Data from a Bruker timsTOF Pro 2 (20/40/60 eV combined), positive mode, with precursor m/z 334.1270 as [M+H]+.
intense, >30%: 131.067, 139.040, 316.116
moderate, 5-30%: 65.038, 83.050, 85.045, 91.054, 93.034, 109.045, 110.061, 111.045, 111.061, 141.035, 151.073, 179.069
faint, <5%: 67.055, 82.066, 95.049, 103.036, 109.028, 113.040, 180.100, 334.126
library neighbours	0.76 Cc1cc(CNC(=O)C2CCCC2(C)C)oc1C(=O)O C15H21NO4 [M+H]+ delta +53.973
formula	C15H18F3NO4
fragments	316.116 C15H17F3NO3+; 131.067 C7H9F2+; 111.061 C7H8F+
groups	carboxylic acid, amide, furan, trifluoromethyl
smiles	Cc1cc(CNC(=O)C2CCCC(C(F)(F)F)C2)oc1C(=O)O
